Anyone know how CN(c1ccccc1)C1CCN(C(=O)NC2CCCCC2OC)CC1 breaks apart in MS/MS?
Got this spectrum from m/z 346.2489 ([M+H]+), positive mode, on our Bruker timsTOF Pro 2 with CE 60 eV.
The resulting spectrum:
strong (>30%): 84.0812 [C5H10N+] 132.0812 [C9H10N+] 146.0971 [C10H12N+] 189.1027 [C11H13N2O+]
medium (5-30%): 91.0546 [C7H7+] 93.0581 [C6H7N+] 108.0813 [C7H10N+] 118.0653 [C8H8N+] 130.0656 [C9H8N+] 131.0735 [C9H9N+]
CCS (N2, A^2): 181.9
